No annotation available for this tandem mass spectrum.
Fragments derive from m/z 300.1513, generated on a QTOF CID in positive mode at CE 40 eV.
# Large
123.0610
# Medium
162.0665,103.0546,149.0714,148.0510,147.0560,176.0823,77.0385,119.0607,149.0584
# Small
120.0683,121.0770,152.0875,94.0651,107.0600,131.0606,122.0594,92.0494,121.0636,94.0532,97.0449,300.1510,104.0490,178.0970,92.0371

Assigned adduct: [M+H]+. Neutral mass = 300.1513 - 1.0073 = 299.1440 Da.
My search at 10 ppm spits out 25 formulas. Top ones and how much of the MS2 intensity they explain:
C14H19F2N3O2 -1.7 ppm, 94%
C17H18FN3O +2.1 ppm, 94%
C7H16F3N9O +3.5 ppm, 83%
C14H22FN3OS -9.2 ppm, 94%
Product-ion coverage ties C17H18FN3O with C14H19F2N3O2; formula assigned as C17H18FN3O (+2.1 ppm, RDBE 10).
The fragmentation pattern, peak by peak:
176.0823 C9H10N3O+, loss of C8H9F
162.0665 C8H8N3O+, loss of C9H11F
149.0714 C8H9N2O+, loss of C9H10FN
148.0510 C7H6N3O+, loss of C10H13F
147.0560 C8H7N2O+, loss of C9H12FN
123.0610 C8H8F+, loss of C9H11N3O
103.0546 C8H7+, loss of C9H12FN3O
Fragmentation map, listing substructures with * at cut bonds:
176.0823 *N(C)C(=O)c1cncnc1C1CC1
162.0665 *N(*)C(=O)c1cncnc1C1CC1
149.0714 *C(=O)c1cncnc1C1CC1
148.0510 *CN(C)C(=O)c1cncnc1*
On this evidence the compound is 4-cyclopropyl-N-[(4-fluoro-2-methylphenyl)methyl]-N-methylpyrimidine-5-carboxamide (C17H18FN3O), SMILES Cc1cc(F)ccc1CN(C)C(=O)c1cncnc1C1CC1.
